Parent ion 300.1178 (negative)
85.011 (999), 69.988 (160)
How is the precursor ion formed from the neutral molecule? [M-H]-
What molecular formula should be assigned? C16H19N3OS
Which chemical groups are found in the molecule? amide; benzene ring
Structure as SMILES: CCc1nnsc1C(=O)NCC1CCCc2ccccc21
State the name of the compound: 4-ethyl-N-[(1,2,3,4-tetrahydronaphthalen-1-yl)methyl]-1,2,3-thiadiazole-5-carboxamide
Which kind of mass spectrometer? Bruker timsTOF Pro 2
Which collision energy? 40 eV
CCS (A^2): 194.3
